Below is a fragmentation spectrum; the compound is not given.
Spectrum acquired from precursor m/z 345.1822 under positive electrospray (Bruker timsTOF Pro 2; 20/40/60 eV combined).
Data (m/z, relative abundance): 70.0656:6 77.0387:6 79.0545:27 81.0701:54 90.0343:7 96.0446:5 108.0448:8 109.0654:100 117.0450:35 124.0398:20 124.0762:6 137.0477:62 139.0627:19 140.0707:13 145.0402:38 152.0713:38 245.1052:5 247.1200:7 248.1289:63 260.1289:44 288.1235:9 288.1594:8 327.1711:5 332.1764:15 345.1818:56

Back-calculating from [M+H]+, 345.1822 - 1.0073 yields a neutral mass of 344.1749 Da.
52 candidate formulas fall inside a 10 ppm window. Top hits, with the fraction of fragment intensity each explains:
C12H24N8O2S +1.8 ppm, 90%
C19H24N2O4 +3.8 ppm, 96%
C14H25ClN6O2 +6.3 ppm, 84%
C14H22F2N6O2 -6.7 ppm, 81%
C13H25N6O3P +6.8 ppm, 90%
Going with C19H24N2O4 here - most fragments fit it, +3.8 ppm off, RDBE 9.
Interpreting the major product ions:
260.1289 C15H18NO3+, loss of C4H7NO
248.1289 C14H18NO3+, loss of C5H7NO
152.0713 C8H10NO2+, loss of C11H15NO2
145.0402 C8H5N2O+, loss of C11H20O3
137.0477 C7H7NO2+, loss of C12H18NO2
109.0654 C7H9O+, loss of C12H16N2O3
81.0701 C6H9+, loss of C13H16N2O4
Cleavage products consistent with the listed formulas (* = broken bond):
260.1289 *COc1cc(NC(=O)C2C3CCCC32)ccc1OC
248.1289 *Oc1cc(NC(=O)C2C3CCCC32)ccc1OC
152.0713 *COc1cc(N*)ccc1OC
137.0477 *Nc1ccc(OC)c(O*)c1
Assigned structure COc1ccc(NC(=O)C2C3CCCC32)cc1OCC(=O)NC1CC1; molecular formula C19H24N2O4.
Exact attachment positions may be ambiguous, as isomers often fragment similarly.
